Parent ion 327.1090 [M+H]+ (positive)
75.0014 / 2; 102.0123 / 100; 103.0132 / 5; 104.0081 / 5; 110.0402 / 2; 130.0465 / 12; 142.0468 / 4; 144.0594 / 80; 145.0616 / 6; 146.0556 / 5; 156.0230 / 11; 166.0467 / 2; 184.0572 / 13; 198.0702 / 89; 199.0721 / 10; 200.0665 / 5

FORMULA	C14H16F2N4OS
SMILES	CC(C)n1cnnc1SCCC(=O)Nc1cc(F)cc(F)c1
INSTRUMENT	Bruker timsTOF Pro 2
COLLISION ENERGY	20/40/60 eV combined
CCS	174.7
